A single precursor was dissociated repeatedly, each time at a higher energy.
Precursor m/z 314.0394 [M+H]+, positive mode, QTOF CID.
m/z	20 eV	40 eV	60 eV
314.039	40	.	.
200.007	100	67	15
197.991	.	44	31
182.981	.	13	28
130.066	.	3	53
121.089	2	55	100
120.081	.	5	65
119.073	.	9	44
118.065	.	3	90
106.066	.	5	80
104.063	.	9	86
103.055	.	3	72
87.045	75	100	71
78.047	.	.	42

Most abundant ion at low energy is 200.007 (C8H11BrN+); at high energy it is 121.089 (C8H11N+).
Which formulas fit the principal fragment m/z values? 200.007 C8H11BrN+; 197.991 C8H9BrN+; 182.981 C8H8Br+; 130.066 C9H8N+; 121.089 C8H11N+; 120.081 C8H10N+; 119.073 C8H9N+; 118.065 C8H8N+. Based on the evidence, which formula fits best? C13H16BrNO3. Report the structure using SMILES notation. C1(C(=O)Nc2cc(C)c(Br)c(C)c2)COCCO1.
